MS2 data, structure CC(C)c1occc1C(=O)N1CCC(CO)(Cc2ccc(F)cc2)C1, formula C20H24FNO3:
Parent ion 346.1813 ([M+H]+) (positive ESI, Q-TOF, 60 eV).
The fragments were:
**intense, over 30%** 137.060 79.055 81.071 [C6H9+] 109.045 [C7H6F+] 94.042
**moderate, 5 to 30%** 122.037 91.055 109.029 77.040 109.066 95.014 81.035
Ion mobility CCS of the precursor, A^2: 178.9
